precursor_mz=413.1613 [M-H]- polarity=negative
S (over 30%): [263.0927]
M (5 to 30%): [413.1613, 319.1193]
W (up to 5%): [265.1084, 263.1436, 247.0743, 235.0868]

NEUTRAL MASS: 414.1692
FORMULA: C24H22N4O3
PRECURSOR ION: C24H21N4O3-
SMILES: CC(Oc1ccccc1)C(=O)N1CCc2c(nc3cc(-c4ccccc4)[nH]n3c2=O)C1
INSTRUMENT: Orbitrap ID-X
COLLISION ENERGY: 45% (normalized)
